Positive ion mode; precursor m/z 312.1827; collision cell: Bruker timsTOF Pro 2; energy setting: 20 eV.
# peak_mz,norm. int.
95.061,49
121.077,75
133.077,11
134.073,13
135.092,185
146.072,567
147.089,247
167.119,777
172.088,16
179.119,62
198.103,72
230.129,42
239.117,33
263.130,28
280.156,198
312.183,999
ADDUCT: [M+H]+
CANDIDATE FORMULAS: C14H30FNOS2 (+0.4 ppm), C17H21N5O (+2.6 ppm), C16H25NO5 (+6.9 ppm), C14H27F2NO2S (+7.6 ppm); 20 CHNOPSFCl formulas within 10 ppm
FORMULA: C17H21N5O
GROUPS: methoxy, nitrile, pyridine, pyrrolidine, pyrazole
SMILES: COCC1CN(c2nc(C)ccc2C#N)CC1c1cnn(C)c1
